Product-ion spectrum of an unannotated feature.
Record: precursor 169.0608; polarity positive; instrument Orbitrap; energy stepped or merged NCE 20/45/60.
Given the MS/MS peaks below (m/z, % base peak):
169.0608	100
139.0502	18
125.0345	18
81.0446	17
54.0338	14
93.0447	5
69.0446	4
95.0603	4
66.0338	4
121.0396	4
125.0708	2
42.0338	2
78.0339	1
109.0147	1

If [M+H]+ is correct, the neutral compound is 169.0608 - 1.0073 = 168.0535 Da.
We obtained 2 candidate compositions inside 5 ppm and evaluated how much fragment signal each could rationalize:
C7H8N2O3 +0.2 ppm, 99%
C5H10F2N2S +1.5 ppm, 21%
C7H8N2O3 accounts for m/z 139.0502 as C6H7N2O2+, something the runner-up C5H10F2N2S cannot do.
Formula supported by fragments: C7H8N2O3, +0.2 ppm, RDBE 5.
Key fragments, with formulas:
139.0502 C6H7N2O2+, loss of formaldehyde (CH2O)
125.0345 C5H5N2O2+, loss of C2H4O
121.0396 C6H5N2O+, loss of CH4O2
95.0603 C5H7N2+, loss of C2H2O3
93.0447 C5H5N2+, loss of C2H4O3
81.0446 C4H5N2+, loss of C3H4O3
69.0446 C3H5N2+, loss of C4H4O3
Possible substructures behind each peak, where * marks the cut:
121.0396 *c1cnc2n1CCOC2
Result: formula C7H8N2O3, SMILES O=C(O)c1cnc2n1CCOC2
